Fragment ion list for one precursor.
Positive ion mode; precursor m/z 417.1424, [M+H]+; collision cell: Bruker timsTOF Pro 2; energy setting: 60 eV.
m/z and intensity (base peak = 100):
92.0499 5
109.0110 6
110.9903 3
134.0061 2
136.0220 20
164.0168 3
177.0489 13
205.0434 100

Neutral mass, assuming [M+H]+: 417.1424 - 1.0073 = 416.1351 Da.
Elemental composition C20H24N4O2S2 (+2.5 ppm, RDBE 11), picked from 201 formulas within 10 ppm.
Explaining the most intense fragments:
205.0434 C10H9N2OS+, loss of C10H16N2OS
177.0489 C9H9N2S+, loss of C11H16N2O2S
136.0220 C7H6NS+, loss of C13H19N3O2S
109.0110 C6H5S+, loss of C14H20N4O2S
92.0499 C6H6N+, loss of C14H19N3O2S2
Give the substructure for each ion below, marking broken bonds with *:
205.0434 *C(=O)c1sc2nc(C)nc(C)c2c1C
177.0489 *c1sc2nc(C)nc(C)c2c1C
109.0110 *CC(*)c1cccs1
Pretty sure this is 2,4,5-trimethyl-N-[2-(morpholin-4-yl)-2-(thiophen-2-yl)ethyl]thieno[2,3-d]pyrimidine-6-carboxamide, C20H24N4O2S2, SMILES Cc1nc(C)c2c(C)c(C(=O)NCC(c3cccs3)N3CCOCC3)sc2n1.
